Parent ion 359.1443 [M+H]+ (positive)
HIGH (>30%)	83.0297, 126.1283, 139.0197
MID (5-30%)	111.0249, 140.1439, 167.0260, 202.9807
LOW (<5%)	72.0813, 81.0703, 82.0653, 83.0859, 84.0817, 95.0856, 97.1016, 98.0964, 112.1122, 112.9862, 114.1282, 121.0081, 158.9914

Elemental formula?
C16H23FN2O4S
Identify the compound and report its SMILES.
c1c(F)cc(S(=O)(=O)NCCN2CCCC(C)(C)C2)cc1C(=O)O
MS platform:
Bruker timsTOF Pro 2
Which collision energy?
60 eV
CCS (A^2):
180.8
